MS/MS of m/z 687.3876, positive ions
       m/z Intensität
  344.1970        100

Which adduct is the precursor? [2M+H]+. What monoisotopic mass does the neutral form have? 343.1896. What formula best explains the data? C19H25N3O3. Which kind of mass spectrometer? Bruker timsTOF Pro 2. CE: 20 eV. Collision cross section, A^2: 266.1.
